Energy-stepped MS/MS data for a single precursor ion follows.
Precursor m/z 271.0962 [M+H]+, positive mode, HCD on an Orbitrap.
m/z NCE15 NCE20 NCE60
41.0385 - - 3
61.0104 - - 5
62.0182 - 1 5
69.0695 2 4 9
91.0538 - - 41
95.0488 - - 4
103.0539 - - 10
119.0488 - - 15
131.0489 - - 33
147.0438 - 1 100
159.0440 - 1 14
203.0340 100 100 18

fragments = 203.0340 C11H7O4+; 159.0440 C10H7O2+
formula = C16H14O4
name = Isoimperatorin
smiles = CC(C)=CCOc1c2ccoc2cc2oc(=O)ccc12
reported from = Angelica dahurica, Glehnia littoralis, Prangos latiloba and others
